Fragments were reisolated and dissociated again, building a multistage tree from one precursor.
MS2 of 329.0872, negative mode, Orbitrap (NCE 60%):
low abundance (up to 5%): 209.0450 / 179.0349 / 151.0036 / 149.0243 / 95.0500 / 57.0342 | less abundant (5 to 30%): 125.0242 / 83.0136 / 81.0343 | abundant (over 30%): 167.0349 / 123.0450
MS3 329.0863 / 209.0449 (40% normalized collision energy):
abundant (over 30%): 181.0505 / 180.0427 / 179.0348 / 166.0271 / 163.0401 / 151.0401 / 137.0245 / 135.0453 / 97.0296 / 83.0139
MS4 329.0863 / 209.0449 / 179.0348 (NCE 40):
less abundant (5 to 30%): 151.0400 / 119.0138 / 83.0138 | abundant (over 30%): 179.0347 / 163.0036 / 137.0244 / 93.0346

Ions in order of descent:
C14H17O9-, minus C4H8O4 gives C10H9O5-, minus CH2O gives C9H7O4-
adduct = [M-H]-
formula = C14H18O9
smiles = CC(=O)c1c(O)cc(OC2OC(CO)C(O)C(O)C2O)cc1O
name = Phloracetophenone 4'-O-glucoside
reported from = Rhododendron ferrugineum, Bursera simaruba
